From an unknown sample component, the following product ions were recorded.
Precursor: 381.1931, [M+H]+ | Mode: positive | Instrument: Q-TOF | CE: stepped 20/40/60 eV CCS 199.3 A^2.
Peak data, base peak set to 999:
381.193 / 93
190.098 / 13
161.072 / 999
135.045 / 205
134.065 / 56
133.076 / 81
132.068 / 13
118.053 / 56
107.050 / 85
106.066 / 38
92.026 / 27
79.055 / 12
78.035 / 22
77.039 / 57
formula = C21H24N4O3
name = N-cyclopropyl-5-[4-(3-methoxybenzoyl)piperazine-1-carbonyl]pyridin-2-amine
smiles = C(=O)(c1cccc(OC)c1)N1CCN(C(=O)c2ccc(NC3CC3)nc2)CC1
